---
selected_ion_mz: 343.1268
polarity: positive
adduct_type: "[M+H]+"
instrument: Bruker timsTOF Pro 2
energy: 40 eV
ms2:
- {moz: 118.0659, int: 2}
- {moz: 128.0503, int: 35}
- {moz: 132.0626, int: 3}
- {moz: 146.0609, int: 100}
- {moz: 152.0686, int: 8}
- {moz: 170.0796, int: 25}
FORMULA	C16H17F3N2O3
SMILES	C1(C(=O)N2CCC(O)(C(F)(F)F)CC2)CC(=O)Nc2ccccc21
